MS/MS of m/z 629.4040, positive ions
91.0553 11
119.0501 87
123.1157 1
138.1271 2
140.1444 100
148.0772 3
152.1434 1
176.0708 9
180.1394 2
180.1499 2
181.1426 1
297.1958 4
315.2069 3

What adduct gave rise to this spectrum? [2M+H]+. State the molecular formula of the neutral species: C19H26N2O2. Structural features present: amide, benzene ring, pyrrolidine. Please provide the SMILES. Cc1ccccc1C(=O)NCC(=O)N1CCC2(CCC(C)C2)C1. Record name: 2-methyl-N-(2-{7-methyl-2-azaspiro[4.4]nonan-2-yl}-2-oxoethyl)benzamide. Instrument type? Bruker timsTOF Pro 2. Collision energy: 60 eV.
